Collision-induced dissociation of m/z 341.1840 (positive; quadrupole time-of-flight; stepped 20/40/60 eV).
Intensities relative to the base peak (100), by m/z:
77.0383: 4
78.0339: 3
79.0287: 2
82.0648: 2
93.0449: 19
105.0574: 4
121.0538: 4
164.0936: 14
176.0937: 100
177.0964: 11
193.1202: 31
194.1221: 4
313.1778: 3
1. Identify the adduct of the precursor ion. [M+H]+
2. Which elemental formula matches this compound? C16H20N8O
3. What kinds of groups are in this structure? amide; aniline nitrogen; alkyne
4. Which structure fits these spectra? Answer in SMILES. C#CCCC1(CCC(=O)NCc2nnc3ccc(N(C)C)nn23)N=N1
